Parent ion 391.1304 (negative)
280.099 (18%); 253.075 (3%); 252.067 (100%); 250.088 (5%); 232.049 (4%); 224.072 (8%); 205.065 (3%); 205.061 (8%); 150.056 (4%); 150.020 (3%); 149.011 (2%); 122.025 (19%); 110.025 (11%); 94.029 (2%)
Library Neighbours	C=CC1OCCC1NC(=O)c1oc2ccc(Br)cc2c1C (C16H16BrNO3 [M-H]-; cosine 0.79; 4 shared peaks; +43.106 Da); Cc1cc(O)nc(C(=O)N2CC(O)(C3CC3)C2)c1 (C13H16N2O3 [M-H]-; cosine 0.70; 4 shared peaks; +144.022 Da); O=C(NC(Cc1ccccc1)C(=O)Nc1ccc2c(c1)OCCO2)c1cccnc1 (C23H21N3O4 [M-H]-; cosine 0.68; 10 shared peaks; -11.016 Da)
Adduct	[M-H]-
Candidate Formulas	C22H20N2O5 (+1.2 ppm), C20H22F2N2O2S (+1.7 ppm), C9H26Cl2N10OS (-3.1 ppm), C17H26ClF5S (+3.3 ppm), C15H28F3O4PS (-5.4 ppm); 151 CHNOPSFCl formulas within 10 ppm
Formula	C22H20N2O5
Fragments	280.099 C17H14NO3-, 252.067 C15H10NO3-, 122.025 C6H4NO2-
Smiles	O=C(NC(Cc1ccccc1)C(=O)Nc1ccc2c(c1)OCCO2)c1ccco1
Instrument	Bruker timsTOF Pro 2
Collision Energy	40 eV
Ccs	198.2
